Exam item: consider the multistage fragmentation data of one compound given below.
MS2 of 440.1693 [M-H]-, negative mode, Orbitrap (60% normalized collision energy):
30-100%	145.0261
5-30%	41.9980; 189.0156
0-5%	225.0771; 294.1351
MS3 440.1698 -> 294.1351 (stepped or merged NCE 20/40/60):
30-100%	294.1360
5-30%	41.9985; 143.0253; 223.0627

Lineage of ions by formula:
C23H21F3N5O- -(C7H5F3)-> C16H16N5O-
Anyone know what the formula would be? C23H22F3N5O. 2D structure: C1CN(c2ccc(-c3cccc(NC(=O)c4ccc(C(F)(F)F)cc4)c3)nn2)CCN1C.
